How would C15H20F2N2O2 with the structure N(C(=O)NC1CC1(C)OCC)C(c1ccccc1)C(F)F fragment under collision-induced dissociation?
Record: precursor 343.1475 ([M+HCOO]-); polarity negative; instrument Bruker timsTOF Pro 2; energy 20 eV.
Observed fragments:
dominant (over 30%): 251.1000 [C13H13F2N2O-] / 297.1422 [C15H19F2N2O2-]. intermediate (5 to 30%): 162.0370 / 182.0422 [C9H6F2NO-] / 211.0872 [C13H11N2O-] / 231.0930. minor (up to 5%): 257.1297 [C15H17N2O2-] / 277.1356 [C15H18FN2O2-].
